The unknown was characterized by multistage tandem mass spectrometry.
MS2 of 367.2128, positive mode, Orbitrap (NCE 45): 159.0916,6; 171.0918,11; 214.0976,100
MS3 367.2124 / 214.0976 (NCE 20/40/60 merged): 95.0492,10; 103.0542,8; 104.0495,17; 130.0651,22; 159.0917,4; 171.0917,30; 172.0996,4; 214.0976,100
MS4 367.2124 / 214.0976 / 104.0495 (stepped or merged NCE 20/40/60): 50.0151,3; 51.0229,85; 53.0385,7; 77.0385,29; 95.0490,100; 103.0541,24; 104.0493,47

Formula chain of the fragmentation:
C21H27N4O2+, minus C9H15NO gives C12H12N3O+
Which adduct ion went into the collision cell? [M+H]+
What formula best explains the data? C21H26N4O2
Write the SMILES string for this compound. COC1C2CC3CN(C(=O)NCc4cnc(C)n4-c4ccccc4)C1C3C2
